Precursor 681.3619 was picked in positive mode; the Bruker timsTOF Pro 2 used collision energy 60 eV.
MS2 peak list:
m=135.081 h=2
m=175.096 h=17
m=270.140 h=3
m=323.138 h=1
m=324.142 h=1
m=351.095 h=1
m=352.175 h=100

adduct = [2M+Na]+
formula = C17H23N5O2
smiles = O(CC)c1ccccc1CNC(=O)N1CCC(c2nnc[nH]2)CC1
